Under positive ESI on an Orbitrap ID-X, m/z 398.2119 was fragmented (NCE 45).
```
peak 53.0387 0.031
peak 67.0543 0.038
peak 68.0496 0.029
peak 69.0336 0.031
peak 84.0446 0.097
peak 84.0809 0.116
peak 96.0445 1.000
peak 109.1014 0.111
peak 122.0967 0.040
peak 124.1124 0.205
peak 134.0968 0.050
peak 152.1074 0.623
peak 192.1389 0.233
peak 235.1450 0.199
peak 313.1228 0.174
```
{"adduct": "[M+H]+", "formula": "C19H31N3O4S", "precursor_ion": "C19H32N3O4S+", "class": "Pyrrolidines / N-acylpyrrolidines", "smiles": "CC(C)C1C(=O)N(S(C)(=O)=O)C2CCN(C(=O)C=CCN3CCCCC3)C12"}
